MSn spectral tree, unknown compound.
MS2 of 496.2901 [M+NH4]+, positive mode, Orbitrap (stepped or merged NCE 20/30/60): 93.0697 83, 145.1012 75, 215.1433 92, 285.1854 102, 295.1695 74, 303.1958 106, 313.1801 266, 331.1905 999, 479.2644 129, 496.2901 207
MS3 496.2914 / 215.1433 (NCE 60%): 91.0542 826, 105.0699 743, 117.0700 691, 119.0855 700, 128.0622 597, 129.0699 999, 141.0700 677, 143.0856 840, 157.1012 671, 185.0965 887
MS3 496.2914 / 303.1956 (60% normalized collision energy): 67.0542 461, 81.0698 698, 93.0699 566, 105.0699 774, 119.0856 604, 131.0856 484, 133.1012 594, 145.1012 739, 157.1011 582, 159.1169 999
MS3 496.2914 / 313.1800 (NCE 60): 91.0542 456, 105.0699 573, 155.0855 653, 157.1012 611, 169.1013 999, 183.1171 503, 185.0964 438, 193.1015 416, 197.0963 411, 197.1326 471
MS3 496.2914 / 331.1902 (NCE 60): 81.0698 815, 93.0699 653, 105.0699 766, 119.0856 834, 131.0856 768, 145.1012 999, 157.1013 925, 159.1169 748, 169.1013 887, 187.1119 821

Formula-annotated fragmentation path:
C26H42NO8+, minus C11H23NO7 gives C15H19O+
C26H42NO8+, minus C7H15NO5 gives C19H27O3+
C26H42NO8+, minus C6H17NO5 gives C20H25O3+
C26H42NO8+, minus C6H15NO4 gives C20H27O4+
1. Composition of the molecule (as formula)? C26H38O8
2. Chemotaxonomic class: Naphthopyrans
3. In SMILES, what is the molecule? CC(=O)OC1C(OC(=O)C(C)C)C2(C)OC3(CCC2(C)C2CCCC4(CO4)C12C)COC(=O)C3
